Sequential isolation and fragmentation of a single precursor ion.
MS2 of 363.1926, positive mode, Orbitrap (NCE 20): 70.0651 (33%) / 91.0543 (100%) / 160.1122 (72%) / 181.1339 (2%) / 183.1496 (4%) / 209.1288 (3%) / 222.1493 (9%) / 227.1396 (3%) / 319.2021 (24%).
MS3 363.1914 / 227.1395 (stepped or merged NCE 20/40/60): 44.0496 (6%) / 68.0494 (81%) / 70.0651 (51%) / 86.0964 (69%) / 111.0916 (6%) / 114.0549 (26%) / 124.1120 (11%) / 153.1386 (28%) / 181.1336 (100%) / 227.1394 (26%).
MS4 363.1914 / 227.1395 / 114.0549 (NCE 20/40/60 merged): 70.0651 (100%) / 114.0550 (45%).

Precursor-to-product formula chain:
C19H27N2O5+, minus C8H8O2 gives C11H19N2O3+, minus C6H11NO gives C5H8NO2+
1. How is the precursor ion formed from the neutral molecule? [M+H]+
2. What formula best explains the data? C19H26N2O5
3. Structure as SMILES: CC(C)CC(NC(=O)C1CCCN1C(=O)OCc1ccccc1)C(=O)O
4. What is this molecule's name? Prolylleucine
